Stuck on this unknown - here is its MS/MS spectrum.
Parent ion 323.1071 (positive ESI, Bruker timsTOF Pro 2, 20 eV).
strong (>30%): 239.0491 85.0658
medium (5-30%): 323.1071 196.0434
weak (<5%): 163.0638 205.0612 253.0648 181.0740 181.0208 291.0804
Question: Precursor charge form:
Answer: [M+H]+
Question: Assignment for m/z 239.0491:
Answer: C10H11N2O3S+
Question: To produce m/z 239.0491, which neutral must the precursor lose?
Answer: C5H8O
Question: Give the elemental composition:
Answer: C15H18N2O4S
Question: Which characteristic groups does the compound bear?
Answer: methoxy; thioether; benzene ring
Question: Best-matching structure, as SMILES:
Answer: COc1ccc(-c2nnc(SC3CC(OC)C3)o2)cc1OC
